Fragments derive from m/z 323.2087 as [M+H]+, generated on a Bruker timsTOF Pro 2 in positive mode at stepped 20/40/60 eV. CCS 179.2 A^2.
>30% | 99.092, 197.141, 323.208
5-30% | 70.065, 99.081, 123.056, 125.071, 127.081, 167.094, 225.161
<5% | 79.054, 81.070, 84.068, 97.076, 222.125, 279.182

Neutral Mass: 322.2005
Formula: C16H26N4O3
Fragments: 225.161 C12H21N2O2+, 197.141 C9H17N4O+, 167.094 C7H11N4O+, 125.071 C6H9N2O+, 123.056 C6H7N2O+, 99.092 C5H11N2+, 99.081 C6H11O+, 70.065 C4H8N+
Smiles: CCc1nc(CN2CCN(C(=O)C3CCCOC3C)CC2)no1
